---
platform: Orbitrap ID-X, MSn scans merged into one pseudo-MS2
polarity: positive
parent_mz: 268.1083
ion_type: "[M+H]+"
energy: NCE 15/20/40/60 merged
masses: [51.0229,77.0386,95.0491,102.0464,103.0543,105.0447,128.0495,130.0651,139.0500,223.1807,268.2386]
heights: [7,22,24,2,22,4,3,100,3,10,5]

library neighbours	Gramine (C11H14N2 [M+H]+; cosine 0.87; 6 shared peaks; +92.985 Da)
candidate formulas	C7H15ClFN7O (-0.2 ppm), C15H13N3O2 (+0.9 ppm), C10H16F3N3S (-2.5 ppm); 10 CHNOPSFCl formulas within 5 ppm
formula	C15H13N3O2
precursor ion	C15H14N3O2+
fragments	130.0651 C9H8N+, 105.0447 C6H5N2+, 77.0386 C6H5+
rdbe	11
smiles	O=C(NCc1cc2ccccc2[nH]1)c1cc[nH]c(=O)c1
